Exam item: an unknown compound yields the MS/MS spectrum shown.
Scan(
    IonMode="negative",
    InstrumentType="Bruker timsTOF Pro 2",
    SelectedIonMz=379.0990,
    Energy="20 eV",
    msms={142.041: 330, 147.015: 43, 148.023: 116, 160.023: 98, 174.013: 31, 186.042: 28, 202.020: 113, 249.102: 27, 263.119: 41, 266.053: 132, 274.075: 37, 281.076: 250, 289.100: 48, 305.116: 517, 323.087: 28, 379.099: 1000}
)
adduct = [M-H]-
fragments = 202.020 C8H4N5S-; 160.023 C9H6NS-; 148.023 C8H6NS-; 147.015 C8H5NS-
formula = C18H16N6O2S
rdbe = 14
groups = amide; methoxy; thioether; benzene ring; pyrimidine
smiles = COc1ccc(CNC(=O)CSc2nc3ccccc3c3nnnn23)cc1
